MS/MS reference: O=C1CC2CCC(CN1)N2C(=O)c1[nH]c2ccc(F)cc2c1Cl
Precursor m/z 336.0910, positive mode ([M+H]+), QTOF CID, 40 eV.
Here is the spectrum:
strong (>30%): 82.065 [C5H8N+] 99.092 [C5H11N2+] 195.996 [C9H4ClFNO+]
medium (5-30%): 79.055 [C6H7+] 123.092 [C7H11N2+] 124.076 [C7H10NO+] 125.071 [C6H9N2O+] 140.990 141.102 [C7H13N2O+] 168.002 [C8H4ClFN+]
Ion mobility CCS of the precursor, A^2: 172.1
